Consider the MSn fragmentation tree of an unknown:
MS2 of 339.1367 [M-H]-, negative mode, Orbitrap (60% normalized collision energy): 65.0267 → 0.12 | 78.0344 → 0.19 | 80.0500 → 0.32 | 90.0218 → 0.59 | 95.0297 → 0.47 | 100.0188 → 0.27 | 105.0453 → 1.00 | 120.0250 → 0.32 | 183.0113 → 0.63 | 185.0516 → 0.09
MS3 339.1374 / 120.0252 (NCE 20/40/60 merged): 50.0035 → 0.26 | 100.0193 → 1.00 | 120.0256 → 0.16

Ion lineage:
C17H16FN6O-, minus C10H13N5O gives C7H3FN-
Question: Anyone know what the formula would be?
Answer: C17H17FN6O
Question: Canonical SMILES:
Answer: Cn1cc(-c2cn(C(C(=O)NC3CC3)c3ccc(F)cc3)nn2)cn1
